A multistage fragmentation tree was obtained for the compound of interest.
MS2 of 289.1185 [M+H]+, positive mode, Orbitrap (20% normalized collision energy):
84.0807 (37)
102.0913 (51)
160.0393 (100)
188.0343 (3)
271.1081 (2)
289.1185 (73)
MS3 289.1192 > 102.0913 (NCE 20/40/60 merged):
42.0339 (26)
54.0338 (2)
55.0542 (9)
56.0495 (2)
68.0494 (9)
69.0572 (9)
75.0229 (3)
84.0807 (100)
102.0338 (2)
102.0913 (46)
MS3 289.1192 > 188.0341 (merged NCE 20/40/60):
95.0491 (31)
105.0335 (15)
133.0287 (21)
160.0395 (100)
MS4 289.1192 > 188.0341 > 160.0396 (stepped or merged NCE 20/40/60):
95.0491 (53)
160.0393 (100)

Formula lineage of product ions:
C15H17N2O4+ -(C10H5NO3)-> C5H12NO+
C15H17N2O4+ -(C5H11NO)-> C10H6NO3+ -(CO)-> C9H6NO2+
Molecular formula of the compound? C15H16N2O4. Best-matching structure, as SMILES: CCC1(O)CN(C(=O)CN2C(=O)c3ccccc3C2=O)C1.
